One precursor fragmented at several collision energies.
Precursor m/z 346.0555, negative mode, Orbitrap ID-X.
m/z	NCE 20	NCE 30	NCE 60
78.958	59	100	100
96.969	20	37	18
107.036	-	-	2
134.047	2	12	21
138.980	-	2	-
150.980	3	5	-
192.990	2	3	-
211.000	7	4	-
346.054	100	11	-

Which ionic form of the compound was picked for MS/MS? [M-H]-. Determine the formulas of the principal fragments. 134.047 C5H4N5-; 96.969 H2O4P-; 78.958 O3P-. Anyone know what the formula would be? C10H14N5O7P. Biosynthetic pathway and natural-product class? Carbohydrates; Nucleosides. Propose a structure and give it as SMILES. Nc1ncnc2c1ncn2C1OC(COP(=O)(O)O)C(O)C1O. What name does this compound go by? 5'-adenylic acid.
